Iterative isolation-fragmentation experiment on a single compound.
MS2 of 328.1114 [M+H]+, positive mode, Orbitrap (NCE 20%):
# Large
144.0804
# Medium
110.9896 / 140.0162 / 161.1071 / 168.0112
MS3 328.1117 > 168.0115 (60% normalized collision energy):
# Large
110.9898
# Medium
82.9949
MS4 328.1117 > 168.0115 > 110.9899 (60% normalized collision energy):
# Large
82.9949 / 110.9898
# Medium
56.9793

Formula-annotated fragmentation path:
C17H18N3O2S+ -(C10H12N2)-> C7H6NO2S+ -(C2H3NO)-> C5H3OS+
Formula	C17H17N3O2S
Smiles	O=C(CNC(=O)c1cccs1)NCCc1c[nH]c2ccccc12
Name	N-[2-(1H-indol-3-yl)ethyl]-2-[(thiophen-2-yl)formamido]acetamide
